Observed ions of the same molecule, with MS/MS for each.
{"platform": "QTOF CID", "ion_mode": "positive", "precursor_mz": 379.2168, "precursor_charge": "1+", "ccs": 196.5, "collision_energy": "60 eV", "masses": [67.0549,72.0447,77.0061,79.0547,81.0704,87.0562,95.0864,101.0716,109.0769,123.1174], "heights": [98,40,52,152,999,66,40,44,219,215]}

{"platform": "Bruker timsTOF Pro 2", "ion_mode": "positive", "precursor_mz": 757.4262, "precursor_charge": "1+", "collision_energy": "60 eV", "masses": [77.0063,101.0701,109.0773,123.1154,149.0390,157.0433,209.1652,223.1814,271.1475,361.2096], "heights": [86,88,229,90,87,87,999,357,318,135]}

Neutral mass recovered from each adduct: 378.2095 from 379.2168 as [M+H]+, 378.2095 from 757.4262 as [2M+H]+.
Q: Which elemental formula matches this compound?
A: C19H30N4O2S
Q: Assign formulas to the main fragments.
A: from the [2M+H]+ precursor, 271.1475 C13H23N2O2S+; 223.1814 C13H23N2O+; 209.1652 C12H21N2O+; 123.1154 C9H15+; 109.0773 C6H9N2+
Q: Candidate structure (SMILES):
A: CC(NC(=O)CN1CCS(=O)CC1c1cnn(C)c1)C1CC2CCC1C2
